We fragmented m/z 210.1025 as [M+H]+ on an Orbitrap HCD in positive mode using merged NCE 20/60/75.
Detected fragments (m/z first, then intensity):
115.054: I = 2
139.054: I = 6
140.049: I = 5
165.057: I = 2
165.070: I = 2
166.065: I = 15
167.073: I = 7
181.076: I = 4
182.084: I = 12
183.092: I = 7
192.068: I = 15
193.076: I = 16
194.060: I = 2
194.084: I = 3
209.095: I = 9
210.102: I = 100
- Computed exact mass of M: 209.0953
- Which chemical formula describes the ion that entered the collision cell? C13H12N3+
- Annotation, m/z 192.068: C13H8N2+
- Formula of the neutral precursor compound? C13H11N3
- So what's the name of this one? Proflavine
- Predicted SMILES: Nc1ccc2cc3ccc(N)cc3nc2c1
